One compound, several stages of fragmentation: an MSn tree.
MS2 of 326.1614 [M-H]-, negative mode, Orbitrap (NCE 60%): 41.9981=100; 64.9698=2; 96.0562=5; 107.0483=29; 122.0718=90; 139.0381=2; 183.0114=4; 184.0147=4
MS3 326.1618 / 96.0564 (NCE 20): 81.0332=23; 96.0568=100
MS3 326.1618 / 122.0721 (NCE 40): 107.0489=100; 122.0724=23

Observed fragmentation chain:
C17H20N5O2-, minus C13H14N2O2 gives C4H6N3-
C17H20N5O2-, minus C11H12N2O2 gives C6H8N3-
{"formula": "C17H21N5O2", "name": "1-acetyl-N-[1-(5-ethyl-1H-1,2,4-triazol-3-yl)ethyl]-2,3-dihydro-1H-indole-5-carboxamide", "smiles": "C1Cc2cc(C(=O)NC(C)c3n[nH]c(CC)n3)ccc2N1C(C)=O"}
